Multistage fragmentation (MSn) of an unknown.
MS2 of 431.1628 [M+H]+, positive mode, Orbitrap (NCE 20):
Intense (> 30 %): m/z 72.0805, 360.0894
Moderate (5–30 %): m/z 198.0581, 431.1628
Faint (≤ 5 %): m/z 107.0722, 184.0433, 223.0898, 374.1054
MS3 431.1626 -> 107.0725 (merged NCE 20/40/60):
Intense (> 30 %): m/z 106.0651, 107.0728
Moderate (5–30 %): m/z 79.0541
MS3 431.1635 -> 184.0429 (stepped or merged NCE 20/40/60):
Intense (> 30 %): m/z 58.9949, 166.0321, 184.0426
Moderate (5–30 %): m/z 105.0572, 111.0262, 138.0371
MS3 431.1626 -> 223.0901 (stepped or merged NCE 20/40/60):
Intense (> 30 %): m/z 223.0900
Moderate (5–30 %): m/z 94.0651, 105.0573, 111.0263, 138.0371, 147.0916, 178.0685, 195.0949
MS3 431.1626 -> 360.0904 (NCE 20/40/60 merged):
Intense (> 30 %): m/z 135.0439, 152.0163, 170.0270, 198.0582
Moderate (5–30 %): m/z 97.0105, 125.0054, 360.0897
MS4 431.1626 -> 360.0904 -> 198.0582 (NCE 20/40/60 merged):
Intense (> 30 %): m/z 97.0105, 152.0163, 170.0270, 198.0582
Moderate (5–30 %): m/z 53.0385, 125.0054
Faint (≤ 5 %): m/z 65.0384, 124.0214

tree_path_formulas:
C22H27N2O5S+ -(C15H18NO5S)-> C7H9N+
C22H27N2O5S+ -(C14H17NO3)-> C8H10NO2S+
C22H27N2O5S+ -(C11H12O4)-> C11H15N2OS+
C22H27N2O5S+ -(C4H9N)-> C18H18NO5S+ -(C9H6O3)-> C9H12NO2S+
Candidate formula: C22H26N2O5S
Write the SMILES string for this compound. C(=O)(OCC)c1c(NC(=O)Cc2ccc3c(c2)OCO3)sc2c1CCN(C(C)C)C2
